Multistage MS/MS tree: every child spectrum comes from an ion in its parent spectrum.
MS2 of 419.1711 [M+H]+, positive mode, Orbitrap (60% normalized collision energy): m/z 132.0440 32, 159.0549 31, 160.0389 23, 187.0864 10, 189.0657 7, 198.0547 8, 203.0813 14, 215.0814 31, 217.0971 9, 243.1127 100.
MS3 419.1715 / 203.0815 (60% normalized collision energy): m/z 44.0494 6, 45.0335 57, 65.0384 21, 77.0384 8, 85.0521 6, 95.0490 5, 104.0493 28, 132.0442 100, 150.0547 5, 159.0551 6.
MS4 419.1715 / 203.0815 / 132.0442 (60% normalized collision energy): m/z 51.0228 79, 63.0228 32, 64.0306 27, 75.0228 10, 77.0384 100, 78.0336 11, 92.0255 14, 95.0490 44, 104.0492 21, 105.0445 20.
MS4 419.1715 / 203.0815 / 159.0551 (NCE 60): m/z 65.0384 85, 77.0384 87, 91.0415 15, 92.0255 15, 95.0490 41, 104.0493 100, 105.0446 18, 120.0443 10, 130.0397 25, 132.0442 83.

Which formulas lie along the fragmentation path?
C23H23N4O4+, minus C12H12N2O2 gives C11H11N2O2+, minus C3H5NO gives C8H6NO+
C23H23N4O4+, minus C12H12N2O2 gives C11H11N2O2+, minus C2H4O gives C9H7N2O+
1. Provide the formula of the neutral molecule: C23H22N4O4
2. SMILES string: CCOc1ccc(-c2ccc(=O)n(CCNC(=O)Cc3noc4ccccc34)n2)cc1
